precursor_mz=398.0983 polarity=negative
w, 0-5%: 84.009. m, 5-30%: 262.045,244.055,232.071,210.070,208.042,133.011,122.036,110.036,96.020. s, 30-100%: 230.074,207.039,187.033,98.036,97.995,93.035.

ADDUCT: [M-H]-
CANDIDATE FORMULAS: C20H18FN3O3S (+0.7 ppm), C10H22ClF3N5O4P (+1.4 ppm), C17H22NO8P (-6.8 ppm); 171 CHNOPSFCl formulas within 10 ppm
FORMULA: C20H18FN3O3S
PRECURSOR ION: C20H17FN3O3S-
FRAGMENTS: 262.045 C12H9FN3OS-; 244.055 C12H10N3OS-; 207.039 C10H8FN2S-; 187.033 C10H7N2S-; 97.995 C3H2N2S-; 93.035 C6H5O-; 84.009 C3H2NO2-
SMILES: O=C(COc1ccccc1)NCC(=O)Nc1ncc(Cc2ccccc2F)s1
NAME: N-[({5-[(2-fluorophenyl)methyl]-1,3-thiazol-2-yl}carbamoyl)methyl]-2-phenoxyacetamide
INSTRUMENT: Bruker timsTOF Pro 2
COLLISION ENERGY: 40 eV
CCS: 199.9
